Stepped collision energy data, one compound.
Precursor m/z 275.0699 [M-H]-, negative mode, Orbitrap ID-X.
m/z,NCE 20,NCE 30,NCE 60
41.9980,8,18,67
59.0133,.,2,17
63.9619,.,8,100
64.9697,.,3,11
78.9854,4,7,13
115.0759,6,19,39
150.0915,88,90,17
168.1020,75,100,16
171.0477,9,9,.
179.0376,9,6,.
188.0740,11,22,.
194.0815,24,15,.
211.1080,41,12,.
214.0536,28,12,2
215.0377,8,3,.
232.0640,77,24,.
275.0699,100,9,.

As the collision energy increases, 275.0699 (C10H15N2O5S-) gives way to 63.9619 (O2S-) as the dominant ion.
- Annotate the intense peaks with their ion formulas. 232.0640 C9H14NO4S-, 214.0536 C9H12NO3S-, 211.1080 C10H15N2O3-, 194.0815 C10H12NO3-, 188.0740 C8H14NO2S-, 168.1020 C9H14NO2-, 150.0915 C9H12NO-, 115.0759 C6H11O2-
- Molecular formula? C10H16N2O5S
- Can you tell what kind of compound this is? Organoheterocyclic compounds / Biotin and derivatives
- 2D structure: O=C(O)CCCCC1C2NC(=O)NC2CS1(=O)=O
- Known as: Biotin sulfone
